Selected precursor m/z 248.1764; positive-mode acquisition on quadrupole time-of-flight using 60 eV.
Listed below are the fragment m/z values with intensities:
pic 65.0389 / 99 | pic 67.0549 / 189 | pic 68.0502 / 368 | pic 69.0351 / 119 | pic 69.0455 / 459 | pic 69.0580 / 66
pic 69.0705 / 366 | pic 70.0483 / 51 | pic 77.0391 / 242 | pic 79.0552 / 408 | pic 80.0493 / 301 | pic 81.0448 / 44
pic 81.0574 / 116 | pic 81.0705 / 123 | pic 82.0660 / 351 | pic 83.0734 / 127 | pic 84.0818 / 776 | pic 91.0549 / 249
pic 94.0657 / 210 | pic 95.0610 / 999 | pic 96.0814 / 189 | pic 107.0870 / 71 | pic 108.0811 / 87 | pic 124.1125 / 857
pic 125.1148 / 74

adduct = [M+H]+
formula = C14H21N3O
smiles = CC(C(=O)N(C1CCCC1)C1CC1)n1ccnc1
